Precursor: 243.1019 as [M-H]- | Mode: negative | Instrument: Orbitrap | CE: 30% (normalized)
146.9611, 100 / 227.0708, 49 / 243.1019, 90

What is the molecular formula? C15H16O3. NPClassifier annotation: Shikimates and Phenylpropanoids; Stilbenoids; Monomeric stilbenes. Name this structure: batatasin III. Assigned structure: O(C)c1cc(O)cc(CCc2cccc(O)c2)c1. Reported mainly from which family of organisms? Orchidaceae.
